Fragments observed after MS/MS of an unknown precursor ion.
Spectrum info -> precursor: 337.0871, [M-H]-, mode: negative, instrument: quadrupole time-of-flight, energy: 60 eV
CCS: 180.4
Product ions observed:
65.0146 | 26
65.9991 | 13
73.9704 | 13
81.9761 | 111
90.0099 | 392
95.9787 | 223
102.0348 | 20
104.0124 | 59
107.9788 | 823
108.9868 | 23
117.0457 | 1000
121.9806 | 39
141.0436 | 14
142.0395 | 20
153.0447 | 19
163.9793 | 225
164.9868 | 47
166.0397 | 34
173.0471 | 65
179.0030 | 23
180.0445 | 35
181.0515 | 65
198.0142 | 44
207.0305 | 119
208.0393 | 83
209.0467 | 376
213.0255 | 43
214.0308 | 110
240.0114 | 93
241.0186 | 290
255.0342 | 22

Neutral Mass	338.0950
Precursor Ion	C16H13N6OS-
Fragments	241.0186 C11H5N4OS-, 240.0114 C11H4N4OS-, 213.0255 C10H5N4S-, 209.0467 C11H5N4O-, 208.0393 C11H4N4O-, 207.0305 C11H3N4O-, 198.0142 C10H4N3S-, 181.0515 C10H5N4-
Formula	C16H14N6OS
Rdbe	13
Groups	amide; nitrile; thioether; benzene ring; pyrazole
Smiles	CSc1nn(-c2ccccc2)c(NC(=O)Cn2cccn2)c1C#N
